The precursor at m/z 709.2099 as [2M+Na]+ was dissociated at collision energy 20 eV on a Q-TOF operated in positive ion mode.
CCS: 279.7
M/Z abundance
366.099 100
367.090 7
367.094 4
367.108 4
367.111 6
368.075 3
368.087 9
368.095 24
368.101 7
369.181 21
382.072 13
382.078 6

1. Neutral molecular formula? C18H18ClN3O2
2. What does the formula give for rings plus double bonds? 11
3. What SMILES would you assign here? NC(=O)c1ccc(N2CCCC2)c(NC(=O)c2ccc(Cl)cc2)c1
